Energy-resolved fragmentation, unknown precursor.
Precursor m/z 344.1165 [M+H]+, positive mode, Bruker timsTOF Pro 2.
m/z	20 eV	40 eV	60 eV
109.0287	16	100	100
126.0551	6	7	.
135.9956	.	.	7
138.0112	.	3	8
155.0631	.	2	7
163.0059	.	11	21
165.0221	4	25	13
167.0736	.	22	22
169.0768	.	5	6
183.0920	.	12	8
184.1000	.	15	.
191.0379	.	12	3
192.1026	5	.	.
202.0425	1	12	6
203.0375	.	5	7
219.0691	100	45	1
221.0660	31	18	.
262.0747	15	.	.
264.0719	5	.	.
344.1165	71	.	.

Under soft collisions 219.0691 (C12H12ClN2+) leads; under hard collisions 109.0287 (C6H5O2+) leads.
Annotate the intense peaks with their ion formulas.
262.0747 C13H13ClN3O+, 219.0691 C12H12ClN2+, 202.0425 C12H9ClN+, 191.0379 C10H8ClN2+, 184.1000 C12H12N2+, 183.0920 C12H11N2+, 167.0736 C12H9N+, 165.0221 C8H6ClN2+
What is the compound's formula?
C18H18ClN3O2
Compound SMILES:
Cc1ccoc1C(=O)NC1CCN(c2ccc(Cl)cc2C#N)CC1
